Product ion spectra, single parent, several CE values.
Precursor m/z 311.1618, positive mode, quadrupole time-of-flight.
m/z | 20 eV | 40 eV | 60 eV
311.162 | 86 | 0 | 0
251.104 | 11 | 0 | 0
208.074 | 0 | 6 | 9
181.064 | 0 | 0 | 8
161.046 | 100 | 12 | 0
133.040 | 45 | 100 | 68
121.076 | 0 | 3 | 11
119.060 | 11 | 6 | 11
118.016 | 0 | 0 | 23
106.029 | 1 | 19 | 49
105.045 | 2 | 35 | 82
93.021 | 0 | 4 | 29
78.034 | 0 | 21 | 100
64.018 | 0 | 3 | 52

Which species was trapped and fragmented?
[M+H]+
Top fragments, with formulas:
251.104 C13H11N6+; 161.046 C7H5N4O+; 133.040 C7H5N2O+; 121.076 C7H9N2+; 119.060 C7H7N2+; 105.045 C6H5N2+
Which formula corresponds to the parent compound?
C16H18N6O
Which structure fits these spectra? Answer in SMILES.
CCCNc1ccccc1NC(=O)c1cnc2c(c1)nnn2C
